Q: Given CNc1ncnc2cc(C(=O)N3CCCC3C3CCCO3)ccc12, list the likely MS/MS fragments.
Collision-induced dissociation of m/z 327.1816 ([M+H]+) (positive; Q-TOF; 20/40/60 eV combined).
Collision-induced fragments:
116.0376=2;
131.0611=23 C8H7N2+;
144.0565=3 C8H6N3+;
158.0723=10 C9H8N3+;
159.0800=29;
186.0677=45 C10H8N3O+;
204.0783=4;
327.1835=100 C18H23N4O2+
Ion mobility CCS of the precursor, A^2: 184.6
